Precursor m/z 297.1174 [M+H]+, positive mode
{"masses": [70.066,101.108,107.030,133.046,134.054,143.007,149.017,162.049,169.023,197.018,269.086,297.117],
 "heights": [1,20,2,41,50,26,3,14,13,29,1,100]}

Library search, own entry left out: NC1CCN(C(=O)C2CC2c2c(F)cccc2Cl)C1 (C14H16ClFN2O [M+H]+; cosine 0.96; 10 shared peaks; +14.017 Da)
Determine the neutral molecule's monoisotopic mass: 296.1092
Possible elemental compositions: C11H19F2N2O3P (0.0 ppm), C17H22Cl2 (+0.9 ppm), C15H18ClFN2O (+3.2 ppm), C11H22FN2O2PS (-7.6 ppm); 33 CHNOPSFCl formulas within 10 ppm
Which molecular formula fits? C15H18ClFN2O
Assign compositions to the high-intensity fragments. 197.018 C10H7ClFO+; 143.007 C7H5ClF+; 134.054 C9H7F+; 133.046 C9H6F+; 101.108 C5H13N2+
Substructures: amide, secondary amine, benzene ring, pyrrolidine, aryl fluoride, aryl chloride
SMILES: C1NCCC1N(C)C(=O)C1CC1c1c(F)cccc1Cl
Which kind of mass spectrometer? Bruker timsTOF Pro 2
Which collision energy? 20/40/60 eV combined
CCS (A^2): 169.9
